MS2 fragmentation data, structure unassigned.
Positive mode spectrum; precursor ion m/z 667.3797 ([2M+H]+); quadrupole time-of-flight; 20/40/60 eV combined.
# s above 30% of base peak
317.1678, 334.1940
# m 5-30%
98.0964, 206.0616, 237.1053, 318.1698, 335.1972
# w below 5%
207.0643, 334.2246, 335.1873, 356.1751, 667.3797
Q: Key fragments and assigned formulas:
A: 206.0616 C11H9FNO2+, 98.0964 C6H12N+
Q: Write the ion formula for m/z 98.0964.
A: C6H12N+
Q: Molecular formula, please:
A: C18H24FN3O2
Q: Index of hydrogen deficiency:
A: 8
Q: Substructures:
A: amide, lactam, primary amine, benzene ring, aryl fluoride
Q: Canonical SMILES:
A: CN(C(=O)c1cc(N2CCCC2=O)ccc1F)C1CCC(N)CC1
